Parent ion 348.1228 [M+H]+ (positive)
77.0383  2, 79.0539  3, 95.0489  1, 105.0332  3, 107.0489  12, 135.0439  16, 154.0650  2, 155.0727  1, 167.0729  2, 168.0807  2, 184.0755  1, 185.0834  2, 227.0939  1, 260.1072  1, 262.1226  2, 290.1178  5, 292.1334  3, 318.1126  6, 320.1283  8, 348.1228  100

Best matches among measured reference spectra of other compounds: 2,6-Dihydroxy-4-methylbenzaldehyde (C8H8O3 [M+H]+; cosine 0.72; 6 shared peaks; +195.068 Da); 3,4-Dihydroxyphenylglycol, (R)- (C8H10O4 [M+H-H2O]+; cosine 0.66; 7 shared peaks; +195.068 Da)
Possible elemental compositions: C21H17NO4 (-0.7 ppm), C22H18FNS (+3.2 ppm), C11H19Cl2N9 (+4.3 ppm); 39 CHNOPSFCl formulas within 5 ppm
Determine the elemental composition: C21H17NO4
Fragment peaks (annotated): 320.1283 C20H18NO3+; 318.1126 C20H16NO3+; 290.1178 C19H16NO2+; 135.0439 C8H7O2+; 107.0489 C7H7O+
Structural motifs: benzene ring; pyridine
Give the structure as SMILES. c1cc2c(cc1Cc1cncc(Cc3ccc4c(c3)OCO4)c1)OCO2
MS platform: Orbitrap ID-X
CE: merged NCE 20/60/75
